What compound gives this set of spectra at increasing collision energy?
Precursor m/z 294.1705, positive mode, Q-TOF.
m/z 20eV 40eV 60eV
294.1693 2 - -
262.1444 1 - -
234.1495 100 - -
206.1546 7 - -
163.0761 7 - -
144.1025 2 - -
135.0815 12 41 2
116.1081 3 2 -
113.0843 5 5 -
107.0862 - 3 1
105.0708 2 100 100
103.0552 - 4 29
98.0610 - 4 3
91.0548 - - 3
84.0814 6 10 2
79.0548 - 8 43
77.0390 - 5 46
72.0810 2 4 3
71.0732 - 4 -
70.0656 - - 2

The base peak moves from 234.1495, C14H20NO2+, at the lowest energy to 105.0708, C8H9+, at the highest.
1. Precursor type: [M+H]+
2. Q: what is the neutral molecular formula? C16H23NO4
3. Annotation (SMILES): COC(=O)C(NC(=O)COc1c(C)cccc1C)C(C)C
